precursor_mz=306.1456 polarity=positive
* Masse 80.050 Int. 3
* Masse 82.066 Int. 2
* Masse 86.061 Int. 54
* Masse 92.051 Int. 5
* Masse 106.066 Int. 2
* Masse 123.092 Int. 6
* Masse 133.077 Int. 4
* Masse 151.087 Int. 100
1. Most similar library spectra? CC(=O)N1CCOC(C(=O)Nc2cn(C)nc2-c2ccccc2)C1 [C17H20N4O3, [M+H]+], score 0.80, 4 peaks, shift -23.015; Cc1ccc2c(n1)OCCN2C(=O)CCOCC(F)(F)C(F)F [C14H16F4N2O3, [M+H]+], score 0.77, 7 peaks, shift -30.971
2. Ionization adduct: [M+H]+
3. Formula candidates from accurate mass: C12H20FN3O5 (-1.2 ppm), C15H19N3O4 (+2.5 ppm), C13H24FN3S2 (-4.1 ppm), C13H16FN7O (-5.6 ppm), C10H17F2N7O2 (-9.4 ppm); 26 CHNOPSFCl formulas within 10 ppm
4. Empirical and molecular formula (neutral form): C15H19N3O4
5. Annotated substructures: amide, pyridine, morpholine
6. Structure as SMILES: O=C(C)N1CCOC(C(=O)N2CCOc3ncc(C)cc32)C1
7. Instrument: Bruker timsTOF Pro 2
8. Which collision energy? 40 eV
